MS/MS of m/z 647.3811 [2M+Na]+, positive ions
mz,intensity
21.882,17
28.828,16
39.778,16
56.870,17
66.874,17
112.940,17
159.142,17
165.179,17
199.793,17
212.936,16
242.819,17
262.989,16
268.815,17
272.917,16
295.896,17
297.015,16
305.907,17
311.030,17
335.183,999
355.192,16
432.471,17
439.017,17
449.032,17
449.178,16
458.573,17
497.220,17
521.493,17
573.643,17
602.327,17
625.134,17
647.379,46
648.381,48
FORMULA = C18H24N4O
FRAGMENTS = 335.183 C18H24N4NaO+
SMILES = c1ccc(OCCN2CCCC(c3nnc4n3CCC4)C2)cc1
INSTRUMENT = Bruker timsTOF Pro 2
COLLISION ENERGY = stepped 20/40/60 eV
CCS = 234.0
